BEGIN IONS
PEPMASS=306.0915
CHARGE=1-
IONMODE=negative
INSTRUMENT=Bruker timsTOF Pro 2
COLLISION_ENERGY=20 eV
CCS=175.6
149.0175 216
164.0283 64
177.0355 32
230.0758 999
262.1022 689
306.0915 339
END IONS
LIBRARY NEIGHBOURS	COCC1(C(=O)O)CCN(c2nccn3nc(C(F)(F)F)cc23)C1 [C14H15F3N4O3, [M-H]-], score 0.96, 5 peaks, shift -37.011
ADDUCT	[M-H]-
FORMULA	C14H17N3O3S
PRECURSOR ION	C14H16N3O3S-
SMILES	COCC1(C(=O)O)CCN(c2ncnc3c(C)csc23)C1
